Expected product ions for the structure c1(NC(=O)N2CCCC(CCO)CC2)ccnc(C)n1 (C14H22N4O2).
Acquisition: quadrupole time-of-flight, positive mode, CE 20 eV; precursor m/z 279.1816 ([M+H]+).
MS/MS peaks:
peak_mz | 144.1389 | 136.0512 | 279.1817 | 152.1080 | 111.0562 | 170.1183 | 109.1017 | 140.1077
INTENSITY | 100 | 89 | 87 | 12 | 8 | 7 | 3 | 3
ion | C8H18NO+ | C6H6N3O+ | C14H23N4O2+ | C9H14NO+ | C5H7N2O+ | C9H16NO2+ | C8H13+ | C8H14NO+
CCS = 170.7
